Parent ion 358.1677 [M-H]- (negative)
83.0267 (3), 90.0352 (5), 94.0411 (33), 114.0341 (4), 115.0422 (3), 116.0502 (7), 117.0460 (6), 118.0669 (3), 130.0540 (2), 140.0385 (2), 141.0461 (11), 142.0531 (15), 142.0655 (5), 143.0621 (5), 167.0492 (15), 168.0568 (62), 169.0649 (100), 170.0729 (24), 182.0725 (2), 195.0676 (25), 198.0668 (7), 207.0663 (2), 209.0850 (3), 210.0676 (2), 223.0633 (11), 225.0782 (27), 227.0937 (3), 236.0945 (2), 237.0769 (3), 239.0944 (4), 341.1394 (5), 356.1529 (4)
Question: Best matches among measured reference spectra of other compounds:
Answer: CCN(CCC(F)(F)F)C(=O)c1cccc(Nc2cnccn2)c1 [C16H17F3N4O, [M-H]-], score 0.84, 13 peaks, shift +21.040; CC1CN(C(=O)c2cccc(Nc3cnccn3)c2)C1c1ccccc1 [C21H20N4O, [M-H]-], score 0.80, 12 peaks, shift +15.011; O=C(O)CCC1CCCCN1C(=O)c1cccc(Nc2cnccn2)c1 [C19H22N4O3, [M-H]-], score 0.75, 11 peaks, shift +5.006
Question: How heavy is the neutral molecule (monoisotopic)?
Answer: 359.1746
Question: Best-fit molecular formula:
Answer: C21H21N5O
Question: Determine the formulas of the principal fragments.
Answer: 225.0782 C12H9N4O-; 195.0676 C11H7N4-; 170.0729 C10H8N3-; 168.0568 C10H6N3-; 94.0411 C4H4N3-
Question: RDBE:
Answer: 14
Question: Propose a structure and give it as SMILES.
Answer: NC1CN(C(=O)c2cccc(Nc3cnccn3)c2)CC1c1ccccc1
Question: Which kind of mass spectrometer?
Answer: Bruker timsTOF Pro 2
Question: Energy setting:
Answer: 60 eV
Question: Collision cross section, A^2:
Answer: 202.5
